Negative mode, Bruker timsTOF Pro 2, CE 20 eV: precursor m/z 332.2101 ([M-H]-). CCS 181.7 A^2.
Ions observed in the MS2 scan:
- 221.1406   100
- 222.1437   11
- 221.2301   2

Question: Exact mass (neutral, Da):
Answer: 333.2165
Question: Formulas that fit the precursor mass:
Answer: C14H28FN5O3 (-0.7 ppm), C17H27N5O2 (+2.7 ppm), C16H31NO6 (+6.7 ppm), C12H25F2N9 (-8.2 ppm), C22H27N3 (-9.4 ppm); 12 CHNOPSFCl formulas within 10 ppm
Question: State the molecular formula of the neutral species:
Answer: C17H27N5O2
Question: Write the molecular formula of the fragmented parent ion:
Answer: C17H26N5O2-
Question: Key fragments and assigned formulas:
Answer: 221.1406 C11H17N4O-
Question: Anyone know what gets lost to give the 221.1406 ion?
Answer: C6H9NO
Question: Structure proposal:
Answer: c1(NC(=O)C2CCCN(C(=O)NC3CCCC3)C2)cc(CC)n[nH]1
